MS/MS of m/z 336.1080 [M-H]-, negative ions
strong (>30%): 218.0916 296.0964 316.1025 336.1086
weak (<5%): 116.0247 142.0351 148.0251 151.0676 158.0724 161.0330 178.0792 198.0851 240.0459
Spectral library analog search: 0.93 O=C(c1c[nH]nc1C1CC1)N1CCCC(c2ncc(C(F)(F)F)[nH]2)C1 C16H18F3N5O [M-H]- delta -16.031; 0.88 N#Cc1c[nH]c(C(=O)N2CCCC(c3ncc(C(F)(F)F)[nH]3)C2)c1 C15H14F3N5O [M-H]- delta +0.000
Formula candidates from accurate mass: C15H14F3N5O (+0.7 ppm), C9H16F5N5O3 (-6.1 ppm), C15H19F4NOS (+8.7 ppm); 61 CHNOPSFCl formulas within 10 ppm
So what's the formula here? C15H14F3N5O
Assigned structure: N#Cc1cc(C(=O)N2CCCC(c3ncc(C(F)(F)F)[nH]3)C2)c[nH]1
Instrument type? Bruker timsTOF Pro 2
CE: stepped 20/40/60 eV
Collision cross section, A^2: 176.8
